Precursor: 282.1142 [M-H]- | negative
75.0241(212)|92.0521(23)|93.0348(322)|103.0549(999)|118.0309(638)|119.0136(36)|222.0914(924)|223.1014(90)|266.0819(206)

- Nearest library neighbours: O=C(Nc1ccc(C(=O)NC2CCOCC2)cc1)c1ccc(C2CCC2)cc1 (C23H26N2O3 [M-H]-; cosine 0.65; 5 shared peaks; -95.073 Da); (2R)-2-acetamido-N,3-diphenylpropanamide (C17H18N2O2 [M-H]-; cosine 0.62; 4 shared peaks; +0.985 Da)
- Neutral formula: C17H17NO3
- Any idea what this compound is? 4-[4-(propan-2-yl)benzamido]benzoic acid
- Identify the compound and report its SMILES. CC(C)c1ccc(C(=O)Nc2ccc(C(=O)O)cc2)cc1
- Which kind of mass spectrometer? Bruker timsTOF Pro 2
- Energy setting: 60 eV
- CCS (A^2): 173.7
